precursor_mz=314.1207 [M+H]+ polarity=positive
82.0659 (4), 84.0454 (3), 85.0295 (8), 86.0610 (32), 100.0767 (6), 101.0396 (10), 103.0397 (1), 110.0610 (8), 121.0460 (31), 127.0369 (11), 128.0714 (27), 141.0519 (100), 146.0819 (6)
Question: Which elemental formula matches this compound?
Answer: C15H17F2NO4
Question: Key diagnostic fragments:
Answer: 100.0767 = methylene-morpholinium
Question: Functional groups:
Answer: carboxylic acid, amide, benzene ring, morpholine, aryl fluoride
Question: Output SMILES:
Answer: O=C(O)CC1CN(C(=O)CCc2cc(F)ccc2F)CCO1
Question: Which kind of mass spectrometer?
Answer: Bruker timsTOF Pro 2
Question: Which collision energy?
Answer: 40 eV
Question: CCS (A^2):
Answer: 161.7
